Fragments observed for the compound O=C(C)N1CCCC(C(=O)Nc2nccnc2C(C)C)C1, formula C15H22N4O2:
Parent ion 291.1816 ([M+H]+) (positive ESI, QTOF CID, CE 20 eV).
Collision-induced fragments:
DOMINANT (above 30% of base peak): [154.0872 [C8H12NO2+], 112.0766 [C6H10NO+], 291.1821 [C15H23N4O2+]]
INTERMEDIATE (5-30%): [126.0920 [C7H12NO+], 138.1034 [C7H12N3+], 84.0810 [C5H10N+]]
MINOR (below 5%): [249.1711 [C13H21N4O+], 273.1722 [C15H21N4O+], 231.1604 [C13H19N4+]]
Ion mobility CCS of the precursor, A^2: 166.2
